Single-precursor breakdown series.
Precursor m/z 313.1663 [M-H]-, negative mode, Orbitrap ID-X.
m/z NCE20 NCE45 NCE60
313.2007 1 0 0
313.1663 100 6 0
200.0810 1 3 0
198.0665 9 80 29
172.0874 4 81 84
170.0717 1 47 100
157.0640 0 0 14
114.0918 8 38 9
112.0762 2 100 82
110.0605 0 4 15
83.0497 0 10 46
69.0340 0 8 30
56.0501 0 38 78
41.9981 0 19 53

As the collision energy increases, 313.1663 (C17H21N4O2-) gives way to 170.0717 (C10H8N3-) as the dominant ion.
{"fragments": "198.0665 C11H8N3O-, 172.0874 C10H10N3-, 170.0717 C10H8N3-, 157.0640 C9H7N3-, 114.0918 C6H12NO-, 112.0762 C6H10NO-, 110.0605 C6H8NO-, 83.0497 C5H7O-", "formula": "C17H22N4O2", "smiles": "Cn1ccnc1-c1cccc(NC(=O)N2CCCC(CO)C2)c1"}
